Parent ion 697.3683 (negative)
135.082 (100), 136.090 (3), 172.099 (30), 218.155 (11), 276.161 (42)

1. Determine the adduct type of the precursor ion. [2M-H]-
2. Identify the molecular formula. C19H27NO5
3. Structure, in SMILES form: Cc1cc(C)c(OCC(=O)N(CCC(=O)O)C2CCOCC2)c(C)c1
4. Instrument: Bruker timsTOF Pro 2
5. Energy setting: 60 eV
6. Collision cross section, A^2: 264.5
